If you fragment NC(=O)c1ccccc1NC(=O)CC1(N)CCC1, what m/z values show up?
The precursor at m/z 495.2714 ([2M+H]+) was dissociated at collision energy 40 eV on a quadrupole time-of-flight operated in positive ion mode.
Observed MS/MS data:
# medium, 5-30%
206.133
# large, 30-100%
120.045 / 137.071 / 161.070 / 231.114 / 248.140
Ion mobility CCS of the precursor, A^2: 225.8
